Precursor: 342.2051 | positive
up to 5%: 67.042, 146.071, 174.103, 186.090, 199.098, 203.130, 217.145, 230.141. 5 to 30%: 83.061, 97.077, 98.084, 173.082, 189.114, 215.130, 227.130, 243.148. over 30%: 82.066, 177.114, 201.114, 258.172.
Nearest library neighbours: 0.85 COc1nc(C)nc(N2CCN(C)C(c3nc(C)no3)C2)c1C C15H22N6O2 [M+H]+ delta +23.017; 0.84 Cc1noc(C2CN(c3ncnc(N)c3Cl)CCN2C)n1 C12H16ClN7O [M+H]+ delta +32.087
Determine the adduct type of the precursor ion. [M+H]+
Which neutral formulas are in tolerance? C16H28ClN5O (-1.2 ppm), C12H29FN5O3P (-4.0 ppm), C17H23N7O (+4.1 ppm), C16H33ClFNOS (+6.7 ppm), C15H33FNO2PS (+7.2 ppm); 29 CHNOPSFCl formulas within 10 ppm
Which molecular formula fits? C17H23N7O
Which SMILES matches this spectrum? CCc1nnc(N2CCN(C)C(c3nc(C)no3)C2)c(C#N)c1CC
Instrument: Bruker timsTOF Pro 2
Collision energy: 40 eV
